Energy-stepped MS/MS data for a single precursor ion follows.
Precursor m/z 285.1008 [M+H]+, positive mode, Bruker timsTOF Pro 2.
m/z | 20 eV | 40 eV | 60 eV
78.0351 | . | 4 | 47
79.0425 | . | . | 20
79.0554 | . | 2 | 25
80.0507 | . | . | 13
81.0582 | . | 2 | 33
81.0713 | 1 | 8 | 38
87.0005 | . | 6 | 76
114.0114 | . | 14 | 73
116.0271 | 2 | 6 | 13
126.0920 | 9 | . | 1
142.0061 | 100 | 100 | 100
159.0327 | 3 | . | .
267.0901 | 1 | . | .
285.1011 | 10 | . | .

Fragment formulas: 142.0061 C6H5ClNO+, 116.0271 C5H7ClN+, 114.0114 C5H5ClN+, 81.0713 C6H9+, 81.0582 C5H7N+, 80.0507 C5H6N+, 79.0554 C6H7+, 79.0425 C5H5N+. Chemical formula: C13H17ClN2O3. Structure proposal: Cn1cc(Cl)cc1C(=O)NC1CCC(C(=O)O)CC1.
